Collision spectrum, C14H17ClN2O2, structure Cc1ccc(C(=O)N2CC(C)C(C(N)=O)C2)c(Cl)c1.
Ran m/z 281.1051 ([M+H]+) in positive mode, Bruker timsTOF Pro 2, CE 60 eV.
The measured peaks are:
+++ [30-100%]	89.039 125.016
++ [5-30%]	90.046 99.000 153.011
+ [0-5%]	72.985
CCS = 160.8
